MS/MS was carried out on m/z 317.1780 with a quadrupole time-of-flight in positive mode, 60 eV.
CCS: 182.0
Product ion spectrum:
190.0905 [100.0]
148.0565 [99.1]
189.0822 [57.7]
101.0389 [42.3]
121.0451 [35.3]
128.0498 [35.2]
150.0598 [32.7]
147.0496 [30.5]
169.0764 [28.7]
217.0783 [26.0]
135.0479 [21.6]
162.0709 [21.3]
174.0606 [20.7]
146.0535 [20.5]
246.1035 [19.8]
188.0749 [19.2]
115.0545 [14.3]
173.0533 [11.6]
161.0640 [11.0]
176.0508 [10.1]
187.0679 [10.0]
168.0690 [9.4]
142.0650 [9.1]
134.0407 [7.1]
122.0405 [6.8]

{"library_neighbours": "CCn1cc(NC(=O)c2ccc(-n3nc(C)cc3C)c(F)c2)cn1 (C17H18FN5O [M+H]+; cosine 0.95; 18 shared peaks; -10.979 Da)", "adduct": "[M+H]+", "formula": "C17H21FN4O", "groups": "amide, secondary amine, benzene ring, piperazine, pyrazole, aryl fluoride", "smiles": "Cc1cc(C)n(-c2ccc(C(=O)N3CCNC(C)C3)cc2F)n1"}
